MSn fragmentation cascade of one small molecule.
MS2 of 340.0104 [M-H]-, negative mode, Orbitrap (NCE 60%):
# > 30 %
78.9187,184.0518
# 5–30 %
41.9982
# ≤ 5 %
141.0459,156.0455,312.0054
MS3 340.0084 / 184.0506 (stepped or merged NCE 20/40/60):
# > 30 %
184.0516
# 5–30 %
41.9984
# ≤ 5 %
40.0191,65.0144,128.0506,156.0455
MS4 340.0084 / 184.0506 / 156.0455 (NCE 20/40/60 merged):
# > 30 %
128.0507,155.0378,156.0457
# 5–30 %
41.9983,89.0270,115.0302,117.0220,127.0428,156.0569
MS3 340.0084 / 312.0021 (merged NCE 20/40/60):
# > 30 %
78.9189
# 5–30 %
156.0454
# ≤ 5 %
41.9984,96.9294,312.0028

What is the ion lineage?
C16H11BrN3O-, minus C6H5Br gives C10H6N3O-, minus N2 gives C10H6NO-
C16H11BrN3O-, minus N2 gives C16H11BrNO-
Question: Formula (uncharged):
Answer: C16H12BrN3O
Question: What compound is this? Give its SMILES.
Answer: O=C(Nc1ccc(-c2ccn[nH]2)cc1)c1ccc(Br)cc1
